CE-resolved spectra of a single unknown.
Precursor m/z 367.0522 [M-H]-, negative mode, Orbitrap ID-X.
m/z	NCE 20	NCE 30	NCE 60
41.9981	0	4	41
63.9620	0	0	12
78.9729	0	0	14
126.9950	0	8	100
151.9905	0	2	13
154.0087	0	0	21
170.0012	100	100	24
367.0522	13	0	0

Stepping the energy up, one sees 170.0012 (C7H5ClNO2-) lose its lead to 126.9950 (C6H4ClO-).
1. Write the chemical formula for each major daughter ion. 170.0012 C7H5ClNO2-; 151.9905 C7H3ClNO-; 126.9950 C6H4ClO-; 78.9729 HNO2S-; 63.9620 O2S-; 41.9981 CNO-
2. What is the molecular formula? C16H17ClN2O4S
3. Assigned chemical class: Benzenesulfonamides
4. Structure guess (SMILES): COc1ccc(Cl)cc1C(=O)NCCc1ccc(S(N)(=O)=O)cc1
